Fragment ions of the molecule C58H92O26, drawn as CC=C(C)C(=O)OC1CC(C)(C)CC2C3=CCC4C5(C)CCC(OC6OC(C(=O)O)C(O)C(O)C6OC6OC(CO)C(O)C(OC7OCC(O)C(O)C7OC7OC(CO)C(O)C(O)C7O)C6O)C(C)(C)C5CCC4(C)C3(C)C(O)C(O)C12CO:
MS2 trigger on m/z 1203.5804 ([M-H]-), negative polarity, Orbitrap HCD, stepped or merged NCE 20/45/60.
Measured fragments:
```text
71.014 (0.864)
99.045 (1.000)
113.024 (0.603)
131.035 (0.608)
```
